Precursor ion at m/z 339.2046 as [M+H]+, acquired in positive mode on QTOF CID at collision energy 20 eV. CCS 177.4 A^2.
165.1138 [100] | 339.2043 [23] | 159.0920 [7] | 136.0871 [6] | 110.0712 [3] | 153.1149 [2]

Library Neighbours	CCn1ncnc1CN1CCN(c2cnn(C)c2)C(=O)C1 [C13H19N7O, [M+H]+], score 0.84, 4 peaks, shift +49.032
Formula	C17H22N8
Rdbe	11
Smiles	Cc1nc2n(n1)CC(NCc1nnnn1-c1c(C)cccc1C)CC2
